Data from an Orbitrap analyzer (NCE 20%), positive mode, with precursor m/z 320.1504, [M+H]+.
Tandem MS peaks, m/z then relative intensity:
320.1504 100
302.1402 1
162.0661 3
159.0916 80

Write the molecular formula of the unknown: C18H17N5O. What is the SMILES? Cn1c(CCNC(=O)c2cn3ccccc3n2)nc2ccccc21. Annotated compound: N-[2-(1-METHYL-1H-1,3-BENZODIAZOL-2-YL)ETHYL]IMIDAZO[1,2-A]PYRIDINE-2-CARBOXAMIDE.
